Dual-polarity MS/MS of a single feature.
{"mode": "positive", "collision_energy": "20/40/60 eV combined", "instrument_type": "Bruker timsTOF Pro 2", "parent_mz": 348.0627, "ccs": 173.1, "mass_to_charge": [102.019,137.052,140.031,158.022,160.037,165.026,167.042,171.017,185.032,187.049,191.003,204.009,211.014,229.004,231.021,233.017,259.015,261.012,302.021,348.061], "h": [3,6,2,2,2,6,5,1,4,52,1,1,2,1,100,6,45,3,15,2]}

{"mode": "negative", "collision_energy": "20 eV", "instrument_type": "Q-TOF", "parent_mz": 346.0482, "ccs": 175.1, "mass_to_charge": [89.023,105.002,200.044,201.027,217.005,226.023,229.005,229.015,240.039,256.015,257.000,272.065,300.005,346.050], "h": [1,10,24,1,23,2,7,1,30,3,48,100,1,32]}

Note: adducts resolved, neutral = 347.0554 from 348.0627 as [M+H]+; 347.0555 from 346.0482 as [M-H]-.
1. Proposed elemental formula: C13H12F3N3O3S
2. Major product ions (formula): from the [M+H]+ precursor, 302.021 C11H7F3N3O2S+, 259.015 C10H6F3N2OS+, 187.049 C8H6F3N2+, 167.042 C8H5F2N2+, 165.026 C8H3F2N2+
3. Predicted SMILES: CCOC(=O)NC(=O)CSc1nc(C)cc(C(F)(F)F)c1C#N
4. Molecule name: ethyl N-(2-{[3-cyano-6-methyl-4-(trifluoromethyl)pyridin-2-yl]sulfanyl}acetyl)carbamate
